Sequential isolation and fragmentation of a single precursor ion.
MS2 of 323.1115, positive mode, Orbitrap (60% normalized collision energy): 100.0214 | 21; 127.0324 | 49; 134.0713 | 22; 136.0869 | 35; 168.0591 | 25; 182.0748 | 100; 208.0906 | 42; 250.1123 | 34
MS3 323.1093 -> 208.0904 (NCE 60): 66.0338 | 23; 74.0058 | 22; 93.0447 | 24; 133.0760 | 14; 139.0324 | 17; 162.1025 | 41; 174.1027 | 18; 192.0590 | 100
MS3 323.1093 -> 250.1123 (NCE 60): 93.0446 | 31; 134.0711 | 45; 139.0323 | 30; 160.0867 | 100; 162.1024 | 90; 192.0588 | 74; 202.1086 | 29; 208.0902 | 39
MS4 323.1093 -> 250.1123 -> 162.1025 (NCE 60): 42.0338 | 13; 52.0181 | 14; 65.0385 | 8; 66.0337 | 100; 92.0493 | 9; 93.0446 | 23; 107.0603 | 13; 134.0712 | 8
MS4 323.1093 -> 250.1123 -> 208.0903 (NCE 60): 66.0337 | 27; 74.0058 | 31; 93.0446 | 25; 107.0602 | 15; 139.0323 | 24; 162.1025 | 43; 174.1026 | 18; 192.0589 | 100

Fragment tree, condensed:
C13H19N6S2+ -(C3H5N3S)-> C10H14N3S+
So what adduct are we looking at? [M+H]+. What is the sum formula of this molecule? C13H18N6S2. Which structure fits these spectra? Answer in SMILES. CSc1nc(C)cc(N2CCN(c3nc(C)ns3)CC2)n1. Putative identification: 4-methyl-6-[4-(3-methyl-1,2,4-thiadiazol-5-yl)piperazin-1-yl]-2-(methylsulfanyl)pyrimidine.
